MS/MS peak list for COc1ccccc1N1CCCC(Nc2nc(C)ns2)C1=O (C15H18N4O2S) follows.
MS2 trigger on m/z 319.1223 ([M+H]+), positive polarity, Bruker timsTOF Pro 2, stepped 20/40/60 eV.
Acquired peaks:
319.123:772[C15H19N4O2S+] 219.113:24[C12H15N2O2+] 204.102:24[C12H14NO2+] 176.108:999[C11H14NO+] 168.060:177[C7H10N3S+] 161.084:135 160.076:137[C10H10NO+] 146.060:30[C9H8NO+] 136.076:27[C8H10NO+] 133.053:277 127.033:44[C5H7N2S+] 120.045:51[C7H6NO+] 105.057:39[C7H7N+] 100.022:51 95.060:38[C5H7N2+] 94.052:24[C5H6N2+] 78.034:29[C5H4N+]
CCS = 172.2
